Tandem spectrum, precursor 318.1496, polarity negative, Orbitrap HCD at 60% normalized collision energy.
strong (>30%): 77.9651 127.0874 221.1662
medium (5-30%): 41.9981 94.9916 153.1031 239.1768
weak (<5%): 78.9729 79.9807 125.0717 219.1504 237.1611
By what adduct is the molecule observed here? [M-H]-. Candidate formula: C13H25N3O4S. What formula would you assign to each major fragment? 239.1768 C13H23N2O2-, 221.1662 C13H21N2O-, 219.1504 C13H19N2O-, 153.1031 C8H13N2O-, 127.0874 C6H11N2O-, 94.9916 H3N2O2S-, 77.9651 NO2S-, 41.9981 CNO-. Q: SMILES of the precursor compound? NS(=O)(=O)N1CCC(C(=O)NC2CCC(CO)CC2)CC1.
